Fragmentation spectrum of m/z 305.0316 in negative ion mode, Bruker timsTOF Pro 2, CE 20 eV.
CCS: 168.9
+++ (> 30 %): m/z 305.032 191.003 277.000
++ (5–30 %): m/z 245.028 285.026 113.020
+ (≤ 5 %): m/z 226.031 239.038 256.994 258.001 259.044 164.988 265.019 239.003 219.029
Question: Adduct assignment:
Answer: [M-H]-
Question: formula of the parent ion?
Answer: C13H7F2N4OS-
Question: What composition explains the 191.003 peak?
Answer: C7H3N4OS-
Question: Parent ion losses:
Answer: FH (hydrogen fluoride) to 285.026, C2H4 (ethylene) to 277.000
Question: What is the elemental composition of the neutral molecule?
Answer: C13H8F2N4OS
Question: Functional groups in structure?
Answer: amide, nitrile, thioether, benzene ring, imidazole, aryl fluoride
Question: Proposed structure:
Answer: N#Cc1c(NC(=O)c2cccc(F)c2F)nc2n1CCS2
Question: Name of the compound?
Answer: N-{5-cyano-2H,3H-imidazo[2,1-b][1,3]thiazol-6-yl}-2,3-difluorobenzamide
